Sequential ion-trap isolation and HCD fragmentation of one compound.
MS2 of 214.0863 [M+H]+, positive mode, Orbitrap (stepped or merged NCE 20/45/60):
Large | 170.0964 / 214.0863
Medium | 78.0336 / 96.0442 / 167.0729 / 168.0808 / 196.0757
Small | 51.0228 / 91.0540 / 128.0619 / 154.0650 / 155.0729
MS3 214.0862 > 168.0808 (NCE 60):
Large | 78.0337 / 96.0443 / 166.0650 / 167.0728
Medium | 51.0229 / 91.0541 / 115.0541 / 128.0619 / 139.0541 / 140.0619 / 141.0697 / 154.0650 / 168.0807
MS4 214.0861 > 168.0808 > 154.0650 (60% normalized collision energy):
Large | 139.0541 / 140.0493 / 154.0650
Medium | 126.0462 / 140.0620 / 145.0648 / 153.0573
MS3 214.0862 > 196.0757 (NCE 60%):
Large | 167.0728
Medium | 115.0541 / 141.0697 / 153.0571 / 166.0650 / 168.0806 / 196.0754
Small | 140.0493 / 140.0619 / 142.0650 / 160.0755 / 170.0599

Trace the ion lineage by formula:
C13H12NO2+ -(CH2O2)-> C12H10N+ -(CH2)-> C11H8N+
C13H12NO2+ -(H2O)-> C13H10NO+
1. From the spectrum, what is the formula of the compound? C13H11NO2
2. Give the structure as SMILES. Cc1c(C(=O)O)cccc1-c1ccccn1
